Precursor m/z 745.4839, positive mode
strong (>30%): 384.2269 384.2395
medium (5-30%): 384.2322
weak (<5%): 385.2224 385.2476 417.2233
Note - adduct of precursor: [2M+Na]+. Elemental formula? C19H31N5O2. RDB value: 7. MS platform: Bruker timsTOF Pro 2. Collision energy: 20 eV. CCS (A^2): 263.0.
